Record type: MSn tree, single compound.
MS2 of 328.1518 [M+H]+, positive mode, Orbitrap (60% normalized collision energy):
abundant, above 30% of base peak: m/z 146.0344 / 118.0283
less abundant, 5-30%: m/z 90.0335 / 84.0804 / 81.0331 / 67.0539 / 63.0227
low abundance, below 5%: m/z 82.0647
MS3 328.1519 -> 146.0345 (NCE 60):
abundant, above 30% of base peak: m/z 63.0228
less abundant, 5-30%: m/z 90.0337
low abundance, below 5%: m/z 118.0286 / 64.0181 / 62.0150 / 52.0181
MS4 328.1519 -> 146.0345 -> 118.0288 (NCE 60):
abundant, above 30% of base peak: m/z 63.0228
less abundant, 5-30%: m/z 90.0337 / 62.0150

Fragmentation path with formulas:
C15H18N7O2+ -(C8H14N4O)-> C7H4N3O+ -(N2)-> C7H4NO+
1. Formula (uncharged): C15H17N7O2
2. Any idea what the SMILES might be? c1c(CO)nnn1C1CCCN(C(=O)c2ccc3n[nH]nc3c2)C1
